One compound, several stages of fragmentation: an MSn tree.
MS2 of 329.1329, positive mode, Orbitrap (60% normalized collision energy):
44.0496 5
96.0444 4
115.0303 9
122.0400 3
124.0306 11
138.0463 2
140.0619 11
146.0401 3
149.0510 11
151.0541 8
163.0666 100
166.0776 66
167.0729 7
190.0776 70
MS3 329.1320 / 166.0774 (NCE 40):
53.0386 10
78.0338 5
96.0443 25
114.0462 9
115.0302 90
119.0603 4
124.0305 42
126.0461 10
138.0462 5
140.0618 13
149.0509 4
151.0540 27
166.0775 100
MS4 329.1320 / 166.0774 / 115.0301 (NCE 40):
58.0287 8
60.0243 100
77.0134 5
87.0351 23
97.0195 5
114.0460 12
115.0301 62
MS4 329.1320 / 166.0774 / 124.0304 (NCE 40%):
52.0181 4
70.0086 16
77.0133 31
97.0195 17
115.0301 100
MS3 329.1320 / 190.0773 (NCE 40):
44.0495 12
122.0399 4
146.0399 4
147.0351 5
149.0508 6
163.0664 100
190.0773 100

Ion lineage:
C16H15F2N6+, minus C8H6FN3 gives C8H9FN3+, minus C3H6 gives C5H3FN3+
C16H15F2N6+, minus C6H6FN3 gives C10H9FN3+
1. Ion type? [M+H]+
2. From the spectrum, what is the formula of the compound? C16H14F2N6
3. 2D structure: Fc1cnc(N2CCN(c3ncnc4ccc(F)cc34)CC2)nc1
